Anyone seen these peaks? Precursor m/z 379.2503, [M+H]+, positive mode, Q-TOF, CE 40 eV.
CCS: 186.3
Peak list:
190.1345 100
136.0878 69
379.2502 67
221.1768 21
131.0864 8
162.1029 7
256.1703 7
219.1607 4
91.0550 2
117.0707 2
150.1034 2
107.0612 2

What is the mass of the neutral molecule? 378.2420. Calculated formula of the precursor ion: C23H31N4O+. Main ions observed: 221.1768 C12H21N4+; 190.1345 C11H16N3+; 162.1029 C9H12N3+; 136.0878 C7H10N3+; 131.0864 C10H11+. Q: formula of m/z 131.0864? C10H11+. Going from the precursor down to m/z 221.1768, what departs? C11H10O. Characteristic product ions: 91.0550 = benzyl/tropylium. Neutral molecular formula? C23H30N4O. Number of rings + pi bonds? 11. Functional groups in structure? amide; aniline nitrogen; benzene ring; piperidine; pyrimidine. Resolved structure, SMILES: Cc1cc(N2CCC(N(C)C(=O)CC3CC3c3ccccc3)CC2)nc(C)n1.
